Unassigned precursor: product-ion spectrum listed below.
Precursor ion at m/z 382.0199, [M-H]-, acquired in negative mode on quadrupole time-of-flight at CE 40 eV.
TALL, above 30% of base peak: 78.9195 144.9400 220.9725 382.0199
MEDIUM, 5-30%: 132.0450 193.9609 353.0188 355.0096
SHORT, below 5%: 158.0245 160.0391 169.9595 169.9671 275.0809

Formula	C18H14BrN3O2
Smiles	O=C(Nc1ccc2c(c1)COC2)c1cccc(-n2cc(Br)cn2)c1
